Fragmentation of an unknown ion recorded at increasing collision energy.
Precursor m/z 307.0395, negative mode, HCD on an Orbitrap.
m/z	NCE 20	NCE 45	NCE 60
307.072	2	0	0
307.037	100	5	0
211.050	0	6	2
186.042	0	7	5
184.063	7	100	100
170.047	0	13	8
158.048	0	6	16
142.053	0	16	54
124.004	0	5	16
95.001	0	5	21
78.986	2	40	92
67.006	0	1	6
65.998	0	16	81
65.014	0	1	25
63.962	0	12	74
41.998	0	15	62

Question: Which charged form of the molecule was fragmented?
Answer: [M-H]-
Question: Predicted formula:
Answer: C13H12N2O5S
Question: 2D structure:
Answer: COC(=O)c1c(S(C)(=O)=O)[nH]c(-c2ccccc2)nc1=O
